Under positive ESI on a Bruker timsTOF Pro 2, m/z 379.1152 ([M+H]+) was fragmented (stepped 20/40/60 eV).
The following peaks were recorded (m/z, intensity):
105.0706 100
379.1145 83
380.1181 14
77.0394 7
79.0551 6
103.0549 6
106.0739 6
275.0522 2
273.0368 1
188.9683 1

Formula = C18H22N2O3S2
Smiles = c1(C)ccc(CN2CCC(NC(=O)c3cc(S(C)(=O)=O)cs3)C2)cc1
